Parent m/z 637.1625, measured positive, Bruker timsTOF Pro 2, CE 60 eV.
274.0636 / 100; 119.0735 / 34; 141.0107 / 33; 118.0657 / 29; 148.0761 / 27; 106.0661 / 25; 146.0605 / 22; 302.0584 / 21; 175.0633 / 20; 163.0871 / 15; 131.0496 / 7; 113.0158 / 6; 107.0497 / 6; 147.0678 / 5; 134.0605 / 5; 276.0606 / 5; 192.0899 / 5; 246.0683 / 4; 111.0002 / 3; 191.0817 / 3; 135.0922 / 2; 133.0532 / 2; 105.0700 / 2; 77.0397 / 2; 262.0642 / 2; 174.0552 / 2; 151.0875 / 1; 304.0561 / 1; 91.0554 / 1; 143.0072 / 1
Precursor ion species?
[2M+H]+
Elemental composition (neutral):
C16H15ClN2O3
SMILES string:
NC(=O)Cc1ccc(NC(=O)COc2ccc(Cl)cc2)cc1
